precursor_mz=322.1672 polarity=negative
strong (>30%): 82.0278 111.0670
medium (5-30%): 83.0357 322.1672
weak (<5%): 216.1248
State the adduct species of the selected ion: [M-H]-. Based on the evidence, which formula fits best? C18H21N5O. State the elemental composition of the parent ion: C18H20N5O-. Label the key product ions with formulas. 83.0357 C2H3N4-; 82.0278 C2H2N4-. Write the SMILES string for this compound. CCOc1ccc(CNc2ccc(CNc3ncn[nH]3)cc2)cc1. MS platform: Orbitrap ID-X. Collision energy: 30% (normalized).
